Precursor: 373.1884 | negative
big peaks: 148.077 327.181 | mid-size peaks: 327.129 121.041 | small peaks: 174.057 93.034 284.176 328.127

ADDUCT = [M+HCOO]-
NEUTRAL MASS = 328.1899
FORMULA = C18H24N4O2
FRAGMENTS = 327.181 C18H23N4O2-; 174.057 C10H8NO2-; 148.077 C9H10NO-; 93.034 C6H5O-
NAME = 3-(2-methyl-2,3-dihydro-1-benzofuran-3-yl)-1-[2-(1,3,5-trimethyl-1H-pyrazol-4-yl)ethyl]urea
SMILES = Cc1nn(C)c(C)c1CCNC(=O)NC1c2ccccc2OC1C
INSTRUMENT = Bruker timsTOF Pro 2
COLLISION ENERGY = 20 eV
CCS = 200.7
